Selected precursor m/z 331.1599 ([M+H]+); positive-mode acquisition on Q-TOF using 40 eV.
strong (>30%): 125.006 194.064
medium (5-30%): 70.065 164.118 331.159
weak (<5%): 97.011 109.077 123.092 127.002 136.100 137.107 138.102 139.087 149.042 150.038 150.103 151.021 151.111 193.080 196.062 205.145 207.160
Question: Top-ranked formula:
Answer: C17H22N4OS
Question: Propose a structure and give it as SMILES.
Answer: CCc1nc(C)cc(N2CCN(C(=O)c3ccc(C)s3)CC2)n1
